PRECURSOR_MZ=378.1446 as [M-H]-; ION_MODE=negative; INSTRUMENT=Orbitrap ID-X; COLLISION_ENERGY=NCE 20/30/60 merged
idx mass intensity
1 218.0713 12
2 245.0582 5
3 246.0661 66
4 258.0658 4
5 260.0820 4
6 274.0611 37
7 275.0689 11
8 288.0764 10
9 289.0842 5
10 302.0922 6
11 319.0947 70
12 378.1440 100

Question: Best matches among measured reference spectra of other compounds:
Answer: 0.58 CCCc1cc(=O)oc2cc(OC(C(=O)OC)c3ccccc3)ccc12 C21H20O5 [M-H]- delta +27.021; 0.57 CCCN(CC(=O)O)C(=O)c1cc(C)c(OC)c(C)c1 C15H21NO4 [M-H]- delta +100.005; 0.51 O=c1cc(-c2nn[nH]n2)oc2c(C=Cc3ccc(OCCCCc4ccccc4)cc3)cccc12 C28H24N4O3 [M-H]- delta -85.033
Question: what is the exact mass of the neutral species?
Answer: 379.1532
Question: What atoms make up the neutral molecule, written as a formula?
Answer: C21H21N3O4
Question: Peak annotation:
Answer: 302.0922 C18H12N3O2-, 288.0764 C17H10N3O2-, 274.0611 C16H8N3O2-, 260.0820 C16H10N3O-, 258.0658 C16H8N3O-, 246.0661 C15H8N3O-
Question: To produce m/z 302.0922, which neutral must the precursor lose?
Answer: C3H8O2
Question: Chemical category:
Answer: Diazanaphthalenes / Benzodiazines
Question: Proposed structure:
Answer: C#Cc1cccc(Nc2ncnc3cc(OCCOC)c(OCCO)cc23)c1
